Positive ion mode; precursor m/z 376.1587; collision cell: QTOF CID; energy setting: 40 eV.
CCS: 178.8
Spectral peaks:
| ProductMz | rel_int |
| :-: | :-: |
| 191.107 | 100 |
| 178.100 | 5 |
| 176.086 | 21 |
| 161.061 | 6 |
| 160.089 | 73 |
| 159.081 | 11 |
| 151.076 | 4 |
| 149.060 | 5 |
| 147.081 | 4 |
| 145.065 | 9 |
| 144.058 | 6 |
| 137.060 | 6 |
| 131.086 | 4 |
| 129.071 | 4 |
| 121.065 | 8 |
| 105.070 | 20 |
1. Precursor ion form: [M+H]+
2. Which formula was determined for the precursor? C20H26NO4S+
3. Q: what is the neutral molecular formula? C20H25NO4S
4. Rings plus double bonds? 9
5. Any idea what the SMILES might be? COc1ccc(C2CCCN2S(=O)(=O)c2ccc(C)cc2C)cc1OC
